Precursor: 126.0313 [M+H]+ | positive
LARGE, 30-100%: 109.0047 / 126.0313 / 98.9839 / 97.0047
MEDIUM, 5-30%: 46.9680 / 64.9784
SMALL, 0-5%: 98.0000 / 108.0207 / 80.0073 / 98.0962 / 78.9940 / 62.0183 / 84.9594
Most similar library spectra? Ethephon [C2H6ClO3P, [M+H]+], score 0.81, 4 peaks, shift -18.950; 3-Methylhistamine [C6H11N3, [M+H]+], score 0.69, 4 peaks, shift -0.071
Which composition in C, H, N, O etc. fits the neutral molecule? C2H8NO3P
Neutral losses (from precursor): H3N (ammonia) to 109.0047
Determine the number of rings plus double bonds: 0
What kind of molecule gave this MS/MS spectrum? Organic acids and derivatives > Organic phosphonic acids and derivatives > Organic phosphonic acids
Elucidated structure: NCCP(=O)(O)O
What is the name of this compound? (2-Aminoethyl)phosphonic acid
Where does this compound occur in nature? Homo sapiens, Euphausia superba
Instrument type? Orbitrap ID-X
Collision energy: NCE 20/30/60 merged
